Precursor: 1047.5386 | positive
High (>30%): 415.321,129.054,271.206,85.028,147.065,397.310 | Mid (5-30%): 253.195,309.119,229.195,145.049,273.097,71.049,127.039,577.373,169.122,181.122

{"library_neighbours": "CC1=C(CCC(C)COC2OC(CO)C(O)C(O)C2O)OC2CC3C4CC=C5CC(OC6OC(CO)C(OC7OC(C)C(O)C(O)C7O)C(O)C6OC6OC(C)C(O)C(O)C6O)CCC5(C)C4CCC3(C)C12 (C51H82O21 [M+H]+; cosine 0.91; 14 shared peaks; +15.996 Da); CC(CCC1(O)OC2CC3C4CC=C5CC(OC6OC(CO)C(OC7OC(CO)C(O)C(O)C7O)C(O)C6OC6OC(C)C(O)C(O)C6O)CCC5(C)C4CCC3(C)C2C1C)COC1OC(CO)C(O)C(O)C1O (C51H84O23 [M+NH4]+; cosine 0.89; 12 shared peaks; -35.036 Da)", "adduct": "[M+H]+", "formula": "C51H82O22", "rdbe": "11", "class": "Steroids and steroid derivatives", "np_class": "Terpenoids > Steroids", "groups": "alcohol, glycoside, steroid-type tetracycle", "smiles": "CC1=C(CCC(C)COC2OC(CO)C(O)C(O)C2O)OC2CC3C4CC=C5CC(OC6OC(CO)C(O)C(OC7OC(CO)C(O)C(O)C7O)C6OC6OC(C)C(O)C(O)C6O)CCC5(C)C4CCC3(C)C12", "name": "Pseudoprotogracillin", "reported_from": "Dioscorea futschauensis", "instrument": "Orbitrap ID-X", "collision_energy": "20% (normalized)"}
